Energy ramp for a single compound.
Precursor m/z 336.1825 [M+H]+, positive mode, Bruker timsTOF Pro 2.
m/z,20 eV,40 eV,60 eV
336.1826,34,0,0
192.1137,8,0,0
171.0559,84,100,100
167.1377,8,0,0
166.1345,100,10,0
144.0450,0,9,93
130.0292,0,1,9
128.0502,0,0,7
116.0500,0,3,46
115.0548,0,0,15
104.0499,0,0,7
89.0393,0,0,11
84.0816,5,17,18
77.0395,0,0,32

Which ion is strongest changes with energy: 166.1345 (C9H16N3+) at the low end, 171.0559 (C10H7N2O+) at the high end.
- Give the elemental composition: C19H21N5O
- Can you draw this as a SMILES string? Cc1cnn(C2CCN(C(=O)c3c[nH]nc3-c3ccccc3)CC2)c1
